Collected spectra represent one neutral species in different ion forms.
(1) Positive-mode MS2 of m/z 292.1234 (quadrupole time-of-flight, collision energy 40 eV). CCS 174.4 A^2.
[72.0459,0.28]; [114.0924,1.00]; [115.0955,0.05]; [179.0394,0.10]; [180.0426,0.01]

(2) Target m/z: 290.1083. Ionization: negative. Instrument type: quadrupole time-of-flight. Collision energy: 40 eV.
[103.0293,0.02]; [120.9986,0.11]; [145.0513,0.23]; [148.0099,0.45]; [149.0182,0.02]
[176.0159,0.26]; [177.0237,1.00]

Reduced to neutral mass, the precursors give 291.1161 from 292.1234 as [M+H]+, 291.1156 from 290.1083 as [M-H]-.
Formula: C13H17N5OS
Fragments: from the [M-H]- precursor, 177.0237 C7H5N4S-; 145.0513 C7H5N4-
Smiles: CN(C)C(=O)CCCSc1n[nH]c(-c2cccnc2)n1
